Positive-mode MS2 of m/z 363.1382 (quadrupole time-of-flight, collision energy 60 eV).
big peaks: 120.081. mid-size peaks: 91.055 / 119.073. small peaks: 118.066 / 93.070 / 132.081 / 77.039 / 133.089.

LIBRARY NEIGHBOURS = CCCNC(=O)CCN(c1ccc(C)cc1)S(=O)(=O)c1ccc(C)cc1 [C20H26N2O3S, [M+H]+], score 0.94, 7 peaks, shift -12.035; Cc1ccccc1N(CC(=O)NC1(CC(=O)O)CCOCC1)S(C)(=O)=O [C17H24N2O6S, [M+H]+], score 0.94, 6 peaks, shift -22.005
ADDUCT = [M+H]+
CANDIDATE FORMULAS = C15H23FN2O5S (-0.7 ppm), C18H22N2O4S (+2.5 ppm), C14H21F2N4O3P (-2.8 ppm), C17H24ClFO5 (+3.6 ppm), C11H19FN8O3S (+6.7 ppm); 105 CHNOPSFCl formulas within 10 ppm
FORMULA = C18H22N2O4S
SMILES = Cc1ccc(N(CCC(=O)NCCO)S(=O)(=O)c2ccccc2)cc1
